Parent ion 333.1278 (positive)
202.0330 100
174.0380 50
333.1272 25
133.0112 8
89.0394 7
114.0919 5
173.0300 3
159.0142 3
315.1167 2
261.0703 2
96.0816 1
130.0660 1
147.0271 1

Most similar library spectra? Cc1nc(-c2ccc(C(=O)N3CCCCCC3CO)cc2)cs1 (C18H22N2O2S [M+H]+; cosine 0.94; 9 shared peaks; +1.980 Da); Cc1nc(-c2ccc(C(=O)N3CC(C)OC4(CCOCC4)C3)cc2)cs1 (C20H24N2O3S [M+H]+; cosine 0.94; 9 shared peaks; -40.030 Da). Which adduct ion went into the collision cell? [M+H]+. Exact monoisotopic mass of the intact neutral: 332.1195. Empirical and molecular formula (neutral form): C17H20N2O3S. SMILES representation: Cc1nc(-c2ccc(C(=O)N3CC(O)CC3(C)CO)cc2)cs1. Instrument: Bruker timsTOF Pro 2. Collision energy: stepped 20/40/60 eV. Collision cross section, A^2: 183.1.
